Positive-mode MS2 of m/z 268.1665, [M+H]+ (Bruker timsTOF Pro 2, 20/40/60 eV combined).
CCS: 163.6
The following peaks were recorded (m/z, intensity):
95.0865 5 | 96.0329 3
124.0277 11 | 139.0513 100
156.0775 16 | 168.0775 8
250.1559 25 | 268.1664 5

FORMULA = C13H21N3O3
SMILES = COc1cc(C(=O)NCC2CCCCC2O)nn1C
